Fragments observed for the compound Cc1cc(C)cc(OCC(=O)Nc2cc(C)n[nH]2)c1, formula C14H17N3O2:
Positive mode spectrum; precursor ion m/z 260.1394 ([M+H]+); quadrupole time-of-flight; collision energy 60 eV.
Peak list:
abundant (over 30%) | 97.0637 77.0388 [C6H5+] 96.0560 [C4H6N3+] 79.0546 [C6H7+] 105.0701 [C8H9+]
less abundant (5 to 30%) | 103.0544 [C8H7+] 83.0606 [C4H7N2+] 110.0715 [C5H8N3+] 91.0544 [C7H7+] 81.0450 [C4H5N2+] 82.0525 [C4H6N2+] 68.0498
